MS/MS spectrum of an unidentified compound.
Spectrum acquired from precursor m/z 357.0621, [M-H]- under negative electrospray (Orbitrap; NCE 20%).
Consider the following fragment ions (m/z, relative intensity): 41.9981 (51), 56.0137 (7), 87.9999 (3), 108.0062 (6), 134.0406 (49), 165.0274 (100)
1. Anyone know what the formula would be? C14H10F4N4O3
2. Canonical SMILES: O=c1onc(Cc2ccc(F)cc2)n1Cc1nc(CC(F)(F)F)no1
